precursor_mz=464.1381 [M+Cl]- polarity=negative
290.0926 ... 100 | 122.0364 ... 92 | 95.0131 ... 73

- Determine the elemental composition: C25H23N3O4
- Assign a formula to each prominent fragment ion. 290.0926 C17H12N3O2-
- Loss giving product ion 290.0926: C8H11ClO2
- What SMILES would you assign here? COc1cc(OC)cc(C(=O)Nc2ccc(-n3c(C)nc4ccccc4c3=O)cc2C)c1
- MS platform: Orbitrap ID-X
- Which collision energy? NCE 60
